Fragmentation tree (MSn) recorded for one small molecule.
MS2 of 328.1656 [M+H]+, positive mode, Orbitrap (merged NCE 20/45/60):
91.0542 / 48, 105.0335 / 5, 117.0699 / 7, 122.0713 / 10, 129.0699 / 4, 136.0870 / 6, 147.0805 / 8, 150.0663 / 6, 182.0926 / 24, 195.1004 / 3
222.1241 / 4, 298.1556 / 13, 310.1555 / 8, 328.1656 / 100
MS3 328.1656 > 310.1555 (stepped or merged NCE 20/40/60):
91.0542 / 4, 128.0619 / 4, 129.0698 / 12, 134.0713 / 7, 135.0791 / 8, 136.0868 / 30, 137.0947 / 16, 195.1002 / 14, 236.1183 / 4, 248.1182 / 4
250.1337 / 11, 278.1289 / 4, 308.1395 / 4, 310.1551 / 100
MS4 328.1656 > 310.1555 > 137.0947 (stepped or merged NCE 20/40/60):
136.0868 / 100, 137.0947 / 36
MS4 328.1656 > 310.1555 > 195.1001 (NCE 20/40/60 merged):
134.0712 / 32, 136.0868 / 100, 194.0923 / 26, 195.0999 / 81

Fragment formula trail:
C18H22N3O3+ -(H2O)-> C18H20N3O2+ -(C11H9O2)-> C7H11N3+
C18H22N3O3+ -(H2O)-> C18H20N3O2+ -(C9H7)-> C9H13N3O2+
1. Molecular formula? C18H21N3O3
2. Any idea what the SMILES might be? COC(=O)C1CCc2nnc(C3OCCC3c3ccccc3)n2C1
